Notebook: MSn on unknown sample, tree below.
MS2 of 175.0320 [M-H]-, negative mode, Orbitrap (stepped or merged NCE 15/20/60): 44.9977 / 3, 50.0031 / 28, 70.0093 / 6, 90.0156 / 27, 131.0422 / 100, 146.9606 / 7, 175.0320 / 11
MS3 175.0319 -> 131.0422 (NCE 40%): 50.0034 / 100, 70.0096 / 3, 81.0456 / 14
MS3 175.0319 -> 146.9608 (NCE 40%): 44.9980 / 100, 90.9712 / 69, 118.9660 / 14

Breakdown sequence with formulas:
C6H5F2N2O2- -(CO2)-> C5H5F2N2-
Deduce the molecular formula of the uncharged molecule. C6H6F2N2O2
Inferred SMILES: Cc1cc(C(=O)O)n(C(F)F)n1
Molecule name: 1-(difluoromethyl)-3-methyl-1H-pyrazole-5-carboxylic acid
